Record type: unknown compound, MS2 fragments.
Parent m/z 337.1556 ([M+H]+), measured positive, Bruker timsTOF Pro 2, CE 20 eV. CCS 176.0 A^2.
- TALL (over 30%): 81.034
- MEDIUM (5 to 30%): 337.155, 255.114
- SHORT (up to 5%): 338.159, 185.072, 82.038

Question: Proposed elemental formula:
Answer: C20H20N2O3
Question: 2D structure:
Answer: O=C(c1nccc2ccccc12)N(Cc1ccco1)CC1CCCO1
Question: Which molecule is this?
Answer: N-[(furan-2-yl)methyl]-N-[(oxolan-2-yl)methyl]isoquinoline-1-carboxamide
